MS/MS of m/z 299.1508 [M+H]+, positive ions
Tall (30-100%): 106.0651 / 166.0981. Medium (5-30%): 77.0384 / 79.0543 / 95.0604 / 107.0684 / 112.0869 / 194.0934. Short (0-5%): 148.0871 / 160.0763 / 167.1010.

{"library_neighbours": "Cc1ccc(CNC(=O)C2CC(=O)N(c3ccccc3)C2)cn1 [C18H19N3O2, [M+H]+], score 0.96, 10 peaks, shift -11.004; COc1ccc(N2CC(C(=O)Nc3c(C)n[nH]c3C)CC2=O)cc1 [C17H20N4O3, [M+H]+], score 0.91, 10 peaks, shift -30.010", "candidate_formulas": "C16H18N4O2 (+1.8 ppm), C13H22ClF3N2 (+3.9 ppm), C15H22O6 (+6.3 ppm); 28 CHNOPSFCl formulas within 10 ppm", "formula": "C16H18N4O2", "fragments": "166.0981 C8H12N3O+; 106.0651 C7H8N+; 95.0604 C5H7N2+", "diagnostic_ions": "77.0384 = phenyl", "smiles": "Cc1n[nH]c(C)c1NC(=O)C1CC(=O)N(c2ccccc2)C1", "name": "N-(3,5-dimethyl-1H-pyrazol-4-yl)-5-oxo-1-phenylpyrrolidine-3-carboxamide", "instrument": "Bruker timsTOF Pro 2", "collision_energy": "40 eV", "ccs": "175.4"}
